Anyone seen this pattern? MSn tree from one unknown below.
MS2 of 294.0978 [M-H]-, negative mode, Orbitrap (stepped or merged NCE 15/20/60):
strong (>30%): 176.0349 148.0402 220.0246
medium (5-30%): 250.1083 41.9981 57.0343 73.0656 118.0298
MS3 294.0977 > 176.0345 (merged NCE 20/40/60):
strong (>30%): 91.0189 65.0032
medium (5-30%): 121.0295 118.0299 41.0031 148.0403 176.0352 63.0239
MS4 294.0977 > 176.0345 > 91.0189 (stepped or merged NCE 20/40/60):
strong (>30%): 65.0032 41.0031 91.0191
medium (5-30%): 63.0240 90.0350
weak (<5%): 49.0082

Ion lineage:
C14H16NO6- -(C5H10O3)-> C9H6NO3- -(C3H3NO2)-> C6H3O-
{"formula": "C14H17NO6", "smiles": "N(C(=O)OC(C)(C)C)C(C(=O)O)c1ccc2c(c1)OCO2"}
